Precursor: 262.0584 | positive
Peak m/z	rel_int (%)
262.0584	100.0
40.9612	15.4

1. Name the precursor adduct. [M+Na]+
2. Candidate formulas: C13H9N3O2 (-1.2 ppm), C10H13ClF3N (+1.3 ppm), C8H10ClN7 (+2.3 ppm), C5H11ClFN7O (-2.4 ppm), C8H9F4N3O (+4.2 ppm)
3. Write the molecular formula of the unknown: C13H9N3O2
4. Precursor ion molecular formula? C13H9N3NaO2+
5. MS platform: Orbitrap ID-X
6. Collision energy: NCE 20/30/60 merged
